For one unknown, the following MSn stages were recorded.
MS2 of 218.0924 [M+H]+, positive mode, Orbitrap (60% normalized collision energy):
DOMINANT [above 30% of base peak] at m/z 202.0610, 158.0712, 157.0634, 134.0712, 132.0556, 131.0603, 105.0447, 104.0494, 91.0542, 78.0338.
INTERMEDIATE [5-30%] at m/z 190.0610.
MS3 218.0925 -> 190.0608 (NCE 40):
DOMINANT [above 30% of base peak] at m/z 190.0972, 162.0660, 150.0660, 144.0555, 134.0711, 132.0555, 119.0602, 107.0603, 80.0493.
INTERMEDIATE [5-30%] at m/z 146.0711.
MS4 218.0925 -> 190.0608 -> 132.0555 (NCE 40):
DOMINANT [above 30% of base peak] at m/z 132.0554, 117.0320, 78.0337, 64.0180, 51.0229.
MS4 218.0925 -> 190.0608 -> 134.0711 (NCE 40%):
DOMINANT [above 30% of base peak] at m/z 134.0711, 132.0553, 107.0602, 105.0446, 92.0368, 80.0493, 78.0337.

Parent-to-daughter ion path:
C11H12N3O2+ -(C2H4)-> C9H8N3O2+ -(C2H2O2)-> C7H6N3+
C11H12N3O2+ -(C2H4)-> C9H8N3O2+ -(C2O2)-> C7H8N3+
Question: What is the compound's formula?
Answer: C11H11N3O2
Question: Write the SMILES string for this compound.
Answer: Cn1ncc2c(C(=O)O)cc(C3CC3)nc21
